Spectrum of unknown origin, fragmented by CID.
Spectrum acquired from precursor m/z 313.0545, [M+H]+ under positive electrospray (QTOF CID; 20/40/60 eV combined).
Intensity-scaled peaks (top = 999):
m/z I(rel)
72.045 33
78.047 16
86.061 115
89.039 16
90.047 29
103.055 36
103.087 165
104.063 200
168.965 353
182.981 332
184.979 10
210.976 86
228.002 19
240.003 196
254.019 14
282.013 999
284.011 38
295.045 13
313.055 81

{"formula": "C13H17BrN2O2", "groups": "amide; benzene ring; aryl bromide", "smiles": "CNC(=O)CCNC(=O)CCc1ccc(Br)cc1"}
